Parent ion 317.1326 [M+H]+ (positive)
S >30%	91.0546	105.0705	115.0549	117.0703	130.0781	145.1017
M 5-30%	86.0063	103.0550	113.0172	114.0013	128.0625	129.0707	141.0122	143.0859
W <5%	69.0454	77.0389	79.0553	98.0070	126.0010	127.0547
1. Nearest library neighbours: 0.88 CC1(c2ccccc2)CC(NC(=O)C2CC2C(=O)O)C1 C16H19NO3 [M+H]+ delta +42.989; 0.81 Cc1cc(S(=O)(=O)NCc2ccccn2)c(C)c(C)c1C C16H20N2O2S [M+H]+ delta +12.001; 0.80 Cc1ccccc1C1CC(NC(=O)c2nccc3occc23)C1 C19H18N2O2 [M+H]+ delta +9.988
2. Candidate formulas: C14H21FN2O3S (-1.2 ppm), C17H20N2O2S (+2.5 ppm), C13H20N2O7 (-5.5 ppm), C8H19F2N6O3P (+9.1 ppm); 53 CHNOPSFCl formulas within 10 ppm
3. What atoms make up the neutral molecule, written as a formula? C17H20N2O2S
4. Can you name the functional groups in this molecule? amide, methoxy, benzene ring, thiazole
5. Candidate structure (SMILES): COCc1ncsc1C(=O)NC1CC(C)(C)c2ccccc21
6. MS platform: Bruker timsTOF Pro 2
7. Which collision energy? 60 eV
8. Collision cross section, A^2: 175.0
